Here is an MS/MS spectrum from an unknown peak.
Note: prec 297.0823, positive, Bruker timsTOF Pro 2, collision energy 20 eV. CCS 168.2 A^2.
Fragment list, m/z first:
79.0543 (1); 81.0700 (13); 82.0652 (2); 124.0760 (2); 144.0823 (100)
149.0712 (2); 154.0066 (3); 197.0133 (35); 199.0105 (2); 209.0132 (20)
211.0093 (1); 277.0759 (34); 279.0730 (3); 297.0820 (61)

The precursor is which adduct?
[M+H]+
Neutral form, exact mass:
296.0743
Best-matching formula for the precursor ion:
C12H14FN4O2S+
Which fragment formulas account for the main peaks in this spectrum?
277.0759 C12H13N4O2S+; 209.0132 C7H5N4O2S+; 197.0133 C6H5N4O2S+; 144.0823 C7H11FNO+; 81.0700 C6H9+
m/z 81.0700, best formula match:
C6H9+
Losses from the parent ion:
FH (hydrogen fluoride) to 277.0759
Which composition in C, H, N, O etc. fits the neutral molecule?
C12H13FN4O2S
Compute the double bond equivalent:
8
What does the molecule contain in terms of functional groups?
amide; piperidine; thiazole
Tentative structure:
CC1(F)CCN(C(=O)c2nnc(-c3cscn3)o2)CC1
